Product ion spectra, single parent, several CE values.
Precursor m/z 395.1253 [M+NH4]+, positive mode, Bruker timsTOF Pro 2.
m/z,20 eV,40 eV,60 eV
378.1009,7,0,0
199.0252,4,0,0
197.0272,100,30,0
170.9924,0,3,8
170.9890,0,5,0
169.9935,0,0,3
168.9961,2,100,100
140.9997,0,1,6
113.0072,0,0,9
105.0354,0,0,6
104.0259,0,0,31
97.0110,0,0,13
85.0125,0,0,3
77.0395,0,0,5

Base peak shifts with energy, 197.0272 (C9H9O3S+) first, then 168.9961 (C7H5O3S+) at the top of the ramp.
Question: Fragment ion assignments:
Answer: 197.0272 C9H9O3S+; 168.9961 C7H5O3S+; 104.0259 C7H4O+; 97.0110 C5H5S+
Question: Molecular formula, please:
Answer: C18H19NO6S
Question: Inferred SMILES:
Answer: CCS(=O)(=O)c1ccccc1C(=O)Nc1cccc(OCC(=O)OC)c1
Question: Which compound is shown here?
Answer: methyl 2-{3-[2-(ethanesulfonyl)benzamido]phenoxy}acetate
